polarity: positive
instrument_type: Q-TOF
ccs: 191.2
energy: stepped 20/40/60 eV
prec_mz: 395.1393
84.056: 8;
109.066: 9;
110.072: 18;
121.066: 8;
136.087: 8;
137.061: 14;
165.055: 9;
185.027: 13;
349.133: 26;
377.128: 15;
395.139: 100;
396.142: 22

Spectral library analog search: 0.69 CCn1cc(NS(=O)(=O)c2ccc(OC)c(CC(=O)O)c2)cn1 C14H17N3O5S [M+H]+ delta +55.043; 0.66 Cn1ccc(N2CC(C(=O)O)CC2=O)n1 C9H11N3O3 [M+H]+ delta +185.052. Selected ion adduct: [M+H]+. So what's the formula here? C17H22N4O5S. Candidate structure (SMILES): COc1ccc(S(=O)(=O)N2CCCC(c3nncn3C)C2)cc1CC(=O)O.
